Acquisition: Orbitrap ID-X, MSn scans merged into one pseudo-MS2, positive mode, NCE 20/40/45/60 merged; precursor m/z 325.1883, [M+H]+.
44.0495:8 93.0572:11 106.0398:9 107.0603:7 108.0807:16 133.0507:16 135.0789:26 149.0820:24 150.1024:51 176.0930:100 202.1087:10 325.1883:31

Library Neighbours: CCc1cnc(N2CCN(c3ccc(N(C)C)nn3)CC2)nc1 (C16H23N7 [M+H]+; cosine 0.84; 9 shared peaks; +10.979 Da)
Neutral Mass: 324.1811
Candidate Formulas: C16H20N8 (-0.2 ppm), C15H24N4O4 (+3.9 ppm), C15H24F4N2O (-4.5 ppm); 12 CHNOPSFCl formulas within 5 ppm
Formula: C16H20N8
Precursor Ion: C16H21N8+
Smiles: CCc1cnc(N2CCN(c3ncnc4c3ncn4C)CC2)nc1
